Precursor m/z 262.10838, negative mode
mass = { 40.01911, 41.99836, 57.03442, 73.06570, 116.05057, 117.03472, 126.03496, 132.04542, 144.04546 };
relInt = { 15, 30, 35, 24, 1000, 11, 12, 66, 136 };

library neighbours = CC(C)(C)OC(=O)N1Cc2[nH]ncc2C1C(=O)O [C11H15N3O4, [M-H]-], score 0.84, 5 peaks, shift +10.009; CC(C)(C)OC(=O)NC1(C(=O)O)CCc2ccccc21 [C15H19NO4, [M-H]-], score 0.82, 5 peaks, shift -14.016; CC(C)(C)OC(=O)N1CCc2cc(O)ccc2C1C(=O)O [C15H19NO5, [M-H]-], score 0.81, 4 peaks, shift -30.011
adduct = [M-H]-
formula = C14H17NO4
fragments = 144.04546 C9H6NO-, 132.04542 C8H6NO-, 116.05057 C8H6N-
smiles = CC(C)(C)OC(=O)N1Cc2ccccc2C1C(=O)O
instrument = Orbitrap ID-X, MSn scans merged into one pseudo-MS2
collision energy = stepped or merged NCE 15/20/40/60
